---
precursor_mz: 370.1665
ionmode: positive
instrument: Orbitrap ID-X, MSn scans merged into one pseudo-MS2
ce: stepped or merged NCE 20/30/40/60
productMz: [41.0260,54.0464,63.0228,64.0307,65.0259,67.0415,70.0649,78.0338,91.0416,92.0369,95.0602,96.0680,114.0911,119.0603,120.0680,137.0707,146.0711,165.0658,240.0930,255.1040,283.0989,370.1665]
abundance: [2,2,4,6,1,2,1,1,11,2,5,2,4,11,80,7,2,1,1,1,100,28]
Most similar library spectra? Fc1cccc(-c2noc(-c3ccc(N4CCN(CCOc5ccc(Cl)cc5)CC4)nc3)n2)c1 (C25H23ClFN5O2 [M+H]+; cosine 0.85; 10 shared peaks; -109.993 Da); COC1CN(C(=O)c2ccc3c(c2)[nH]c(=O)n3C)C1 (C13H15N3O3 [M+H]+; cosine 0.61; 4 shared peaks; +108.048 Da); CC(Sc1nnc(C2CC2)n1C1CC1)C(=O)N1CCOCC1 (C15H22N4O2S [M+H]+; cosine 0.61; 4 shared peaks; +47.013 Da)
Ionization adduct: [M+H]+
Possible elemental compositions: C18H24FNO6 (+1.2 ppm), C19H20FN5O2 (-2.4 ppm), C12H25F5N3O2P (-3.3 ppm), C14H23F4N5S (-4.9 ppm); 33 CHNOPSFCl formulas within 5 ppm
Molecular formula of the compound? C19H20FN5O2
Determine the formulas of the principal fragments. 283.0989 C15H12FN4O+, 119.0603 C7H7N2+, 114.0911 C6H12NO+, 95.0602 C5H7N2+, 63.0228 C5H3+
Neutral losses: C4H9NO (morpholine) to 283.0989
Suggested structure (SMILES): Fc1ccc(-c2noc(-c3ccc(NCCN4CCOCC4)nc3)n2)cc1
Identify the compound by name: 5-[3-(4-FLUOROPHENYL)-1,2,4-OXADIAZOL-5-YL]-N-[2-(MORPHOLIN-4-YL)ETHYL]PYRIDIN-2-AMINE
